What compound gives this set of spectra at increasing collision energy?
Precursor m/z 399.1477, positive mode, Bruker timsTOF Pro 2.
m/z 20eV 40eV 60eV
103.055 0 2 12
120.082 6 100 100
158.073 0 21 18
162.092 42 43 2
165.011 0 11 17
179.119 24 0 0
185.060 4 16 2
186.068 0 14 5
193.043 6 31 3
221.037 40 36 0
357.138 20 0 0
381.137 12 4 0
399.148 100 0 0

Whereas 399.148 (C22H24ClN2O3+) is the most intense fragment under gentle conditions, 120.082 (C8H10N+) prevails under harsh ones.
1. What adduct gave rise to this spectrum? [M+H]+
2. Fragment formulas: 381.137 C22H22ClN2O2+, 357.138 C20H22ClN2O2+, 221.037 C12H10ClO2+, 193.043 C11H10ClO+, 185.060 C12H9O2+, 179.119 C10H15N2O+, 165.011 C9H6ClO+, 162.092 C10H12NO+
3. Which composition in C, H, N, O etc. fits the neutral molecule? C22H23ClN2O3
4. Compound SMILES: C1CC2(CC2C(=O)NCCc2ccc(NC(C)=O)cc2)c2cc(Cl)ccc2O1
